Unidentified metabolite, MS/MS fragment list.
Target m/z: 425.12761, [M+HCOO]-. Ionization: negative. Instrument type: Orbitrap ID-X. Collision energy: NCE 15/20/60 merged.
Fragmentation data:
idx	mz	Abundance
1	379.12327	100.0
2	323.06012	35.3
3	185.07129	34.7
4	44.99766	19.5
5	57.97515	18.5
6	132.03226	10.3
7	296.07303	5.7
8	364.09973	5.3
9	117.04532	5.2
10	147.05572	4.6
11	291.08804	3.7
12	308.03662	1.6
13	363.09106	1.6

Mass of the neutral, [M+HCOO]- basis: 425.12761 - 44.9982 = 380.1294 Da
Candidates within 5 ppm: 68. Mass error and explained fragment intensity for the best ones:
C13H17FN10OS +0.7 ppm, 57%
C10H18F2N10O2S -2.3 ppm, 58%
C12H16N10O5 -2.9 ppm, 50%
C17H22Cl2N6 +2.9 ppm, 49%
C20H20N4O2S -3.4 ppm, 59%
Tie-break: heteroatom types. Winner C20H20N4O2S (-3.4 ppm, RDBE 13); runner-up C10H18F2N10O2S needs more element kinds.
Peak-by-peak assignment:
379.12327 C20H19N4O2S-, loss of formic acid from the adduct (CH2O2)
323.06012 C16H11N4O2S-, loss of C5H10O2
Conclusion: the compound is COc1ccc(N(C)c2nnc(-c3ccc(NC(=O)C4CC4)cc3)s2)cc1, formula C20H20N4O2S.
